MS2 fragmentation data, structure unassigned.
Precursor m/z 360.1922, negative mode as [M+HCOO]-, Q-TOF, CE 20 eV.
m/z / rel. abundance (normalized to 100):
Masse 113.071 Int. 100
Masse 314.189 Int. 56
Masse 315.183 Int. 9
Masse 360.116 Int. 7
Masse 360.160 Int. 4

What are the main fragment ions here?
314.189 C18H24N3O2-; 113.071 C5H9N2O-
Can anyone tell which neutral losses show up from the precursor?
CH2O2 (formic acid from the adduct) to 314.189
Predicted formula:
C18H25N3O2
RDB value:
8
Suggested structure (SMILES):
CC(NC(=O)N1CCC(C(N)=O)C1)c1ccc2c(c1)CCCC2
